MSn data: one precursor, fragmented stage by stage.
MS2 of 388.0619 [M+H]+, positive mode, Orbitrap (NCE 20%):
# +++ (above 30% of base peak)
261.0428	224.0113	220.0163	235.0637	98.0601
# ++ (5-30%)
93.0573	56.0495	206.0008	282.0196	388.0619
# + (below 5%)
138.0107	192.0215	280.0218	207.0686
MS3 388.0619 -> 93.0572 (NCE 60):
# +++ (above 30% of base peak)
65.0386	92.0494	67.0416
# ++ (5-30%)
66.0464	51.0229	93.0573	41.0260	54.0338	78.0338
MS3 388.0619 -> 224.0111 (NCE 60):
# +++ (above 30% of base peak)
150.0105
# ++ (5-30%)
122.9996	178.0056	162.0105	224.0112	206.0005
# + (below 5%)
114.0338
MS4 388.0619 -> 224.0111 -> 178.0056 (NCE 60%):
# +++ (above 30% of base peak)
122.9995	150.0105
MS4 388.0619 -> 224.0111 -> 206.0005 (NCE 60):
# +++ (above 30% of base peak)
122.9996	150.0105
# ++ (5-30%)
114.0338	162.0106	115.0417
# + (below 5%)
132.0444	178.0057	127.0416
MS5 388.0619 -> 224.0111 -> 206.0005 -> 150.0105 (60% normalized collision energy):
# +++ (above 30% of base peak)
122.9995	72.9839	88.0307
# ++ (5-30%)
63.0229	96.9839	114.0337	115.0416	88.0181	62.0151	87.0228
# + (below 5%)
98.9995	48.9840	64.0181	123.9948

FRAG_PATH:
C19H16Cl2N3O2+ -(C13H9Cl2N2O2)-> C6H7N+
Formula	C19H15Cl2N3O2
Smiles	c1(NC=C(C(=O)Nc2ccc(Cl)cc2)c2cc(C)no2)ccc(Cl)cc1
Name	CCMI
